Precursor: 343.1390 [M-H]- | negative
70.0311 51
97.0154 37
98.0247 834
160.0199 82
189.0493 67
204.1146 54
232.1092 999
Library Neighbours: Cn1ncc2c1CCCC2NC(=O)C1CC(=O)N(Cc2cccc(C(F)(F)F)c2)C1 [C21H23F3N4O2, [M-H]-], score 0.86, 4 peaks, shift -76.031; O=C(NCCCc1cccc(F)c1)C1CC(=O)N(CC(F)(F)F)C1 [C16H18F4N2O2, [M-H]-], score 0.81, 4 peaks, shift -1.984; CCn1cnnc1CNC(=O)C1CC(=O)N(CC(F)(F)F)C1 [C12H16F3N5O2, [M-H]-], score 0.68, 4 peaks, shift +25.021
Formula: C15H19F3N4O2
Fragments: 232.1092 C12H14N3O2-, 204.1146 C11H14N3O-, 189.0493 C7H7F2N2O2-, 98.0247 C4H4NO2-, 70.0311 C3H4NO-
Groups: amide, lactam, pyrazole, trifluoromethyl
Name: N-(1-methyl-4,5,6,7-tetrahydro-1H-indazol-4-yl)-5-oxo-1-(2,2,2-trifluoroethyl)pyrrolidine-3-carboxamide
Smiles: Cn1ncc2c1CCCC2NC(=O)C1CC(=O)N(CC(F)(F)F)C1
Instrument: Bruker timsTOF Pro 2
Collision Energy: 40 eV
Ccs: 180.2
